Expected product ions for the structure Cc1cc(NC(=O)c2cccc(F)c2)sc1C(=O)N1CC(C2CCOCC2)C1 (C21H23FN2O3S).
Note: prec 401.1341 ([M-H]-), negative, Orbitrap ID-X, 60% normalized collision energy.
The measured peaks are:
mz:
41.998 95.030 110.006 133.040 138.001 165.012 166.020 232.023 246.039 289.045
rel. int.:
100 2 2 2 2 3 2 3 6 8
annotation:
[CNO-] [C6H4F-] [C5H4NS-] - [C6H4NOS-] [C7H5N2OS-] [C7H6N2OS-] - - [C14H10FN2O2S-]
